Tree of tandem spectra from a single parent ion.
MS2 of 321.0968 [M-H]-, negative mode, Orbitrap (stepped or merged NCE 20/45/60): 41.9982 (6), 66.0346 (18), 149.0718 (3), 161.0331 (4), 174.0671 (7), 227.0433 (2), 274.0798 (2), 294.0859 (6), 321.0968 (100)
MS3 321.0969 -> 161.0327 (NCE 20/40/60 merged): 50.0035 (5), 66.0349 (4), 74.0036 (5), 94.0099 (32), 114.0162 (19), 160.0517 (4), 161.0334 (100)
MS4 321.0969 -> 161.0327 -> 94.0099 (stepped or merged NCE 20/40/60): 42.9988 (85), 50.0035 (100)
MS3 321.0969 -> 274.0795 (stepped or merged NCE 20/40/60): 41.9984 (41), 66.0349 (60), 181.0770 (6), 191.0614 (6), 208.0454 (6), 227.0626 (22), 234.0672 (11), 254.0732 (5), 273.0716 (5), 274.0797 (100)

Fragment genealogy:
C15H12F3N4O- -(C9H8N2O)-> C6H4F3N2-
C15H12F3N4O- -(CH2FN)-> C14H10F2N3O-
1. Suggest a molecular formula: C15H13F3N4O
2. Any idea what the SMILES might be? O=c1[nH]c(C2CC2)nc2c1CN(c1ccc(C(F)(F)F)cn1)C2
